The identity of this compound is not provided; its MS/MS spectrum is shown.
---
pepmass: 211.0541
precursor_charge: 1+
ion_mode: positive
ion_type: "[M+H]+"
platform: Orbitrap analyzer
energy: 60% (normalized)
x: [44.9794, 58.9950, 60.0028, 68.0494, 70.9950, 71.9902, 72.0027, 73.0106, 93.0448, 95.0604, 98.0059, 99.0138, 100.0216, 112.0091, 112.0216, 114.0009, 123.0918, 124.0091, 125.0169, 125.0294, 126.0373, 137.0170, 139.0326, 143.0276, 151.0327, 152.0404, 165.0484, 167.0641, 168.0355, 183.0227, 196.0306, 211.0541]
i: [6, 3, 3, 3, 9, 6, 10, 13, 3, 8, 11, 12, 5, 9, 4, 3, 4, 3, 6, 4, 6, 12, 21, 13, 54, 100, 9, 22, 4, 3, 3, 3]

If [M+H]+ is correct, the neutral compound is 211.0541 - 1.0073 = 210.0468 Da.
Even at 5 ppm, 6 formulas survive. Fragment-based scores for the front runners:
C17H6 -0.6 ppm, 2%
C9H10N2O2S +2.5 ppm, 100%
C6H11FN2O3S -2.9 ppm, 34%
C8H12ClFO3 +4.4 ppm, 41%
Fragment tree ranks C9H10N2O2S first (+2.5 ppm, RDBE 6).
Identify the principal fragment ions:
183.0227 C7H7N2O2S+, loss of ethylene (C2H4)
168.0355 C7H8N2OS+, loss of C2H3O
167.0641 C8H11N2S+, loss of carbon dioxide (CO2)
165.0484 C8H9N2S+, loss of formic acid (or H2O + CO) (CH2O2)
152.0404 C7H8N2S+, loss of C2H3O2
151.0327 C7H7N2S+, loss of C2H4O2
139.0326 C6H7N2S+, loss of C3H4O2
137.0170 C6H5N2S+, loss of C3H6O2
125.0169 C5H5N2S+, loss of C4H6O2
Fragment-to-structure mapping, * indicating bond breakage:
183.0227 *c1nc2sc(C)cn2c1C(=O)O
167.0641 *c1c(CC)nc2sc(C)cn12
165.0484 *c1c(CC)nc2sc(C)cn12
139.0326 *c1nc2sc(C)cn2c1*
Answer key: 6-Ethyl-2-methylimidazo[2,1-b]thiazole-5-carboxylic acid (C9H10N2O2S); SMILES OC(=O)c1c(CC)nc2sc(C)cn12
